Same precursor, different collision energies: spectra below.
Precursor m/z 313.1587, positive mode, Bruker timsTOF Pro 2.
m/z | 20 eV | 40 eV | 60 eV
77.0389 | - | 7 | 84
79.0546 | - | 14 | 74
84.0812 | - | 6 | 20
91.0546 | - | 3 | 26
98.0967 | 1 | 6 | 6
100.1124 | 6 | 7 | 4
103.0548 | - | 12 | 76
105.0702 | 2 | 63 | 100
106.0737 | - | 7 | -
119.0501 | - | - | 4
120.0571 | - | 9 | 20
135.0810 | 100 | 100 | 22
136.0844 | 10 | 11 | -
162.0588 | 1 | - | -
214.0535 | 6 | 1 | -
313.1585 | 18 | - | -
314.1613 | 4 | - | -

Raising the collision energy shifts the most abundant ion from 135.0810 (C9H11O+) to 105.0702 (C8H9+).
1. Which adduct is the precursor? [M+H]+
2. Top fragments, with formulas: 135.0810 C9H11O+, 120.0571 C8H8O+, 105.0702 C8H9+, 103.0548 C8H7+, 91.0546 C7H7+, 84.0812 C5H10N+, 79.0546 C6H7+, 77.0389 C6H5+
3. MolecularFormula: C15H24N2O3S
4. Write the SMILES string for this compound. COc1ccccc1CCNS(=O)(=O)N1CCCCC1C
